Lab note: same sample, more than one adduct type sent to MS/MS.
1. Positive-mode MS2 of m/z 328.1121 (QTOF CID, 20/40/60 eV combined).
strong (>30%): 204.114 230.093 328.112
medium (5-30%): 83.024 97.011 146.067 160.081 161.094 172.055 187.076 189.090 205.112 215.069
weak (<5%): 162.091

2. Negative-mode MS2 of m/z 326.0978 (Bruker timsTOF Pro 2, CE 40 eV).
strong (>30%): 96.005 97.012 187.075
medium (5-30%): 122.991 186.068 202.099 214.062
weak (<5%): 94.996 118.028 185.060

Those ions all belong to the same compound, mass 327.1048 from 328.1121 as [M+H]+; 327.1051 from 326.0978 as [M-H]-.
{"formula": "C17H17N3O2S", "fragments": "from the [M+H]+ precursor, 230.093 C12H12N3O2+; 215.069 C11H9N3O2+; 204.114 C11H14N3O+; 97.011 C5H5S+", "smiles": "COc1cccc(-c2cc(NC(=O)Cc3cccs3)n(C)n2)c1"}
